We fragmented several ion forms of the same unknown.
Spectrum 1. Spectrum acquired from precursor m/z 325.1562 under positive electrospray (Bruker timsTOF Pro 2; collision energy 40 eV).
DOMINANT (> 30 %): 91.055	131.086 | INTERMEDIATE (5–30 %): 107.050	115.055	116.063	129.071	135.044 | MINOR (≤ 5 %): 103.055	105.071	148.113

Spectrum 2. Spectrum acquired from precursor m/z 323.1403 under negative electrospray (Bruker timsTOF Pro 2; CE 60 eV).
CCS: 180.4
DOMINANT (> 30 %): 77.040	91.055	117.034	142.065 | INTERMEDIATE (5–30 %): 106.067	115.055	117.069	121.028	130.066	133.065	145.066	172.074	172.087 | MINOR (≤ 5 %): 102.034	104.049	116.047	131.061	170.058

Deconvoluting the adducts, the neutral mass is 324.1489 from 325.1562 as [M+H]+, 324.1476 from 323.1403 as [M-H]-.
Molecular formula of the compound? C19H20N2O3. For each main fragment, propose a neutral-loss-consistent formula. from the [M-H]- precursor, 145.066 C10H9O-, 142.065 C10H8N-, 117.034 C8H5O-, 91.055 C7H7-, 77.040 C6H5-. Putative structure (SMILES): O=C(NCc1ccc(C(=O)O)cc1)NCC1CC1c1ccccc1.
